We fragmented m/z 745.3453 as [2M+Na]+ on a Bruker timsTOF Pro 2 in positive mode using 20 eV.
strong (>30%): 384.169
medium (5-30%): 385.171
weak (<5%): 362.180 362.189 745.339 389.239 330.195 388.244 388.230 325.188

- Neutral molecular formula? C22H23N3O2
